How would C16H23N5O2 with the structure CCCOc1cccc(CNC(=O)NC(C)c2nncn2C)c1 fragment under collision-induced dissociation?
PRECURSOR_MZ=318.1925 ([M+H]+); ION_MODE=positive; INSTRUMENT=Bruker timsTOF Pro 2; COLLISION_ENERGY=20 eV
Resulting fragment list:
84.056 (47) C3H6N3+; 110.072 (7) C5H8N3+; 127.098 (100) C5H11N4+; 149.096 (5) C10H13O+; 153.078 (68) C6H9N4O+; 318.193 (7) C16H24N5O2+
CCS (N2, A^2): 175.2
